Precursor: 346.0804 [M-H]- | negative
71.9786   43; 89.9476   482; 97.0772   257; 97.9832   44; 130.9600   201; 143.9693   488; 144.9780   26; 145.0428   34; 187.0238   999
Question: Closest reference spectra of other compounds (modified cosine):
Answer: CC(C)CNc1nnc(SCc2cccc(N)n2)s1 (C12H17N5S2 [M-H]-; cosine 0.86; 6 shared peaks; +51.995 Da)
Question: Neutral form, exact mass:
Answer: 347.0875
Question: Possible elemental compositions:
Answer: C15H17N5OS2 (+0.6 ppm), C18H16F2NO2P (-2.9 ppm), C12H24ClFNO3PS (-3.0 ppm), C16H18N3O2PS (+5.6 ppm), C14H14ClN7O2 (-6.0 ppm); 86 CHNOPSFCl formulas within 10 ppm
Question: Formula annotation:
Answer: C15H17N5OS2
Question: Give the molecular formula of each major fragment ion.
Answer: 143.9693 C3H2N3S2-, 130.9600 C2HN3S2-, 97.9832 C2N3S-
Question: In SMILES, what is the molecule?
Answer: n1nc(NCC(C)C)sc1SCc1nnc(-c2ccccc2)o1
Question: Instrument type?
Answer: Bruker timsTOF Pro 2
Question: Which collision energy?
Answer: 60 eV
Question: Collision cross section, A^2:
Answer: 182.2
